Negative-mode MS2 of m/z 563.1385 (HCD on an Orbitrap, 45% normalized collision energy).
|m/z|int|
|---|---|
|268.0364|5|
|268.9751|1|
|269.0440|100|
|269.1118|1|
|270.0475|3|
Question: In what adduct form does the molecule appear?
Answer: [M-H]-
Question: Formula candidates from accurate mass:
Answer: C15H30F2N2O18 (-0.7 ppm), C16H25F4N8O8P (-2.0 ppm), C15H32F3N4O11PS (-3.6 ppm), C26H28O14 (-3.8 ppm); 384 CHNOPSFCl formulas within 5 ppm
Question: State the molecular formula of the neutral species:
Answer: C26H28O14
Question: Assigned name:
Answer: apiin
Question: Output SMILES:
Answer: O=c1cc(-c2ccc(O)cc2)oc2cc(OC3OC(CO)C(O)C(O)C3OC3OCC(O)(CO)C3O)cc(O)c12
Question: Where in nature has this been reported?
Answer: Petroselinum crispum, Linum salsoloides, Limonium axillare, Lens culinaris and 1 more
